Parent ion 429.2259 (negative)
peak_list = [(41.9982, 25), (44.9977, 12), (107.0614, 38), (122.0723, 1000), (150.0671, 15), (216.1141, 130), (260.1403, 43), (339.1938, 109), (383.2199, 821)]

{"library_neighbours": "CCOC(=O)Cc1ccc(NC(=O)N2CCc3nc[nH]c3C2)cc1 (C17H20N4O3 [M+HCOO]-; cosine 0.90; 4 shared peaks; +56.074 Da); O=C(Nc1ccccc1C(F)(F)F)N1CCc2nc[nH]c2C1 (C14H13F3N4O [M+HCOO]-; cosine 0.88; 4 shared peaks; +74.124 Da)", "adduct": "[M+HCOO]-", "formula": "C20H28N6O2", "fragments": "383.2199 C20H27N6O2-, 339.1938 C18H23N6O-, 260.1403 C14H18N3O2-, 216.1141 C12H14N3O-, 122.0723 C6H8N3-, 107.0614 C6H7N2-", "smiles": "C1c2c(C(=O)N3CCC(n4nnc5c4CCCC5)CC3)n[nH]c2C(C)OC1C", "instrument": "Orbitrap ID-X, MSn scans merged into one pseudo-MS2", "collision_energy": "stepped or merged NCE 15/20/40/60"}
